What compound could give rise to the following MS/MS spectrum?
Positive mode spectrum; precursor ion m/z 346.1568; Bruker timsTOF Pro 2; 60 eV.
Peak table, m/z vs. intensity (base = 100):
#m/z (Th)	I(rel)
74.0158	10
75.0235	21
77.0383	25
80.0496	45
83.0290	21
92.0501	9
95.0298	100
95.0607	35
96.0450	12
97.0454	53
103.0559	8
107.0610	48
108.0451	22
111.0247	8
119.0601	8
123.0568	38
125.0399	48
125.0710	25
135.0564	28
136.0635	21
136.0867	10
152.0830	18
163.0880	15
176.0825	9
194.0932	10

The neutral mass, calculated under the [M+H]+ assumption, is 346.1568 - 1.0073 = 345.1495 Da.
59 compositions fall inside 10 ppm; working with C18H20FN3O3 (+1.9 ppm; RDBE 10).
Which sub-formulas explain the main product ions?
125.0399 C7H6FO+, loss of C11H15N3O2
97.0454 C6H6F+, loss of C12H15N3O3
95.0607 C5H7N2+, loss of C13H14FNO3
95.0298 C6H4F+, loss of C12H17N3O3
80.0496 C5H6N+, loss of C13H15FN2O3
The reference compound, CC(=O)N1CCc2c(ncn(CCCOc3ccc(F)cc3)c2=O)C1, has the formula C18H20FN3O3.
